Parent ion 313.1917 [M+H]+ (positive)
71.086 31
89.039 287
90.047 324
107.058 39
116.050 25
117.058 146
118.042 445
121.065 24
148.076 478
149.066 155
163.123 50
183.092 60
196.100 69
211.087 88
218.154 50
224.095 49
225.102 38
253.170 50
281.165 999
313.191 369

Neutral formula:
C19H24N2O2
Annotated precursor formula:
C19H25N2O2+
Major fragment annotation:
281.165 C18H21N2O+, 148.076 C9H10NO+, 118.042 C8H6O+
double_bond_equivalents:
9
Propose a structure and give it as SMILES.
COCc1ccc(C(=O)N(CC(C)(C)C)c2cccnc2)cc1
Instrument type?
Bruker timsTOF Pro 2
CE:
stepped 20/40/60 eV
Collision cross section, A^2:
182.7
